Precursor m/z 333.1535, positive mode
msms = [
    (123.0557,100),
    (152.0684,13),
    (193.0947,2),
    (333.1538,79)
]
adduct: [M+H]+
candidate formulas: C14H19F3N4O2 (+0.6 ppm), C11H20F4N4O3 (-2.8 ppm), C9H20ClF3N8 (+3.2 ppm), C19H24O3S (+4.8 ppm), C11H23F3N4O2S (-9.5 ppm); 51 CHNOPSFCl formulas within 10 ppm
formula: C14H19F3N4O2
fragments: 152.0684 C6H9F3N+, 123.0557 C6H7N2O+
rdbe: 6
groups: amide, piperidine, pyrazole, trifluoromethyl
smiles: CC(=O)NC1CCC(C(F)(F)F)N(C(=O)c2cc(C)nn2C)C1
instrument: Bruker timsTOF Pro 2
collision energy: 20 eV
ccs: 170.4
